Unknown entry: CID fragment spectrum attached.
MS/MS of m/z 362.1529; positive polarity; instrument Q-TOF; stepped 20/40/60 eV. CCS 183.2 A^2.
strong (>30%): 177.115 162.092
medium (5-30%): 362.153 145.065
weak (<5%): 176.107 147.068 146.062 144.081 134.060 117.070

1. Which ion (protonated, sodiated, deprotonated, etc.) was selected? [M+H]+
2. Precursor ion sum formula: C18H24N3O3S+
3. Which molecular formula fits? C18H23N3O3S
4. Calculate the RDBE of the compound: 9
5. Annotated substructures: methoxy, aniline nitrogen, sulfonamide, benzene ring, imidazole
6. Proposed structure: C1CCCc2nc(S(=O)(=O)N3CCCc4c(C)ccc(OC)c43)cn21
7. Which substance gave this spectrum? 1-{5H,6H,7H,8H-imidazo[1,2-a]pyridine-2-sulfonyl}-8-methoxy-5-methyl-1,2,3,4-tetrahydroquinoline
